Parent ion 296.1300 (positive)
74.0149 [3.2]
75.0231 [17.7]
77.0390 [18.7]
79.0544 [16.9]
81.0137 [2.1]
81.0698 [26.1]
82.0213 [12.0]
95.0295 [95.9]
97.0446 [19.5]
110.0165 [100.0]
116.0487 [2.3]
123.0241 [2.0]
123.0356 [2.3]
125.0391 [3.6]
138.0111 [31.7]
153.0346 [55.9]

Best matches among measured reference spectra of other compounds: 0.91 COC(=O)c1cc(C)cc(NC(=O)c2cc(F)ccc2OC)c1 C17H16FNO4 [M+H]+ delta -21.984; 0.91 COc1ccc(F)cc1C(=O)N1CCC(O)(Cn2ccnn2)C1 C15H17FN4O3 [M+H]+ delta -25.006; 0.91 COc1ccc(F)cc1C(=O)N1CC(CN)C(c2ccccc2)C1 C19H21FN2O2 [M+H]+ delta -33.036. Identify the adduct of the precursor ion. [M+H]+. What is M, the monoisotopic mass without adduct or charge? 295.1220. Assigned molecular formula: C15H18FNO4. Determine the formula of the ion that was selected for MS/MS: C15H19FNO4+. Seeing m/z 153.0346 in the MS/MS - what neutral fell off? C7H13NO2. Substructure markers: 77.0390 = phenyl. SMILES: COc1ccc(F)cc1C(=O)NC1CCC(C(=O)O)CC1. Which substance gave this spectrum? 4-(5-fluoro-2-methoxybenzamido)cyclohexane-1-carboxylic acid. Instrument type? Bruker timsTOF Pro 2. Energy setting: 60 eV. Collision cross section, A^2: 164.8.
